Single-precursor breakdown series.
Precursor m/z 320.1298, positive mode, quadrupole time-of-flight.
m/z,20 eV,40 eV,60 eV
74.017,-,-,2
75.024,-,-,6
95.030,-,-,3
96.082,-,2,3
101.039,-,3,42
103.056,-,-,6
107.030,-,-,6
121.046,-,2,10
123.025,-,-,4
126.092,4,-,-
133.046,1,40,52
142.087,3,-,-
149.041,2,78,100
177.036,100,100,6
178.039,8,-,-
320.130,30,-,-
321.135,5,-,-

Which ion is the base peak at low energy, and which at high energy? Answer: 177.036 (C10H6FO2+) and 149.041 (C9H6FO+), respectively.
{"adduct": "[M+H]+", "fragments": "177.036 C10H6FO2+; 149.041 C9H6FO+; 133.046 C9H6F+; 121.046 C8H6F+", "formula": "C17H18FNO4", "smiles": "CC1CN(C(=O)C2=Cc3cc(F)ccc3OC2)CCC1C(=O)O", "name": "1-(6-fluoro-2H-chromene-3-carbonyl)-3-methylpiperidine-4-carboxylic acid"}
